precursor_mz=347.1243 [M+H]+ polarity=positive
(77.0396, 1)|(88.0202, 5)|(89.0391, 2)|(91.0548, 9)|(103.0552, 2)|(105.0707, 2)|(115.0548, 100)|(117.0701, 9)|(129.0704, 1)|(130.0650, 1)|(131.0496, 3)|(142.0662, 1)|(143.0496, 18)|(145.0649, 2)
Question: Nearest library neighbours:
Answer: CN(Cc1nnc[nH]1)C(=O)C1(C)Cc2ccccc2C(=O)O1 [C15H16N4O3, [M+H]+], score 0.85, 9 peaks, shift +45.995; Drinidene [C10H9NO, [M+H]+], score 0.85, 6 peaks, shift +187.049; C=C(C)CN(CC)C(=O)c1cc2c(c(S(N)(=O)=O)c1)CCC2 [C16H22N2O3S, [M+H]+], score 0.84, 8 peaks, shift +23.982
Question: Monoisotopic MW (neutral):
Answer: 346.1163
Question: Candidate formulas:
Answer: C16H24FO3PS (+0.7 ppm), C17H18N2O6 (+1.6 ppm), C15H20F2N2O3S (+2.2 ppm), C11H19F4N4O2P (-3.3 ppm), C15H17F3N2O4 (+8.6 ppm); 90 CHNOPSFCl formulas within 10 ppm
Question: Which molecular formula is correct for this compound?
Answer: C15H20F2N2O3S
Question: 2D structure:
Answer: CCCN(CC(F)F)C(=O)c1cc2c(c(S(N)(=O)=O)c1)CCC2
Question: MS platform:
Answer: Bruker timsTOF Pro 2
Question: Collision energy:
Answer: 60 eV
Question: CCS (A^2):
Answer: 180.4
